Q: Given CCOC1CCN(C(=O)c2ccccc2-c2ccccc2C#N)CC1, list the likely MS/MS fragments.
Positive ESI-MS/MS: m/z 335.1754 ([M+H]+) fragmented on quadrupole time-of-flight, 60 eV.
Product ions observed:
(150.047,3)
(151.055,100)
(176.050,4)
(177.058,31)
(178.066,74)
(206.061,7)
Ion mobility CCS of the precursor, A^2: 176.6
